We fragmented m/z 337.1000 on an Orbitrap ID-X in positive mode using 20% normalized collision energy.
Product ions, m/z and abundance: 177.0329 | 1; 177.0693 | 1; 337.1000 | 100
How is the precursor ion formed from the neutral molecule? [M+H]+. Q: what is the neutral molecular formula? C11H20N4O4S2. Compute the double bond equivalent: 4. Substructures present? sulfonamide, imidazole. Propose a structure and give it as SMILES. Cc1nc(S(=O)(=O)N2CCCN(S(C)(=O)=O)CC2)cn1C.
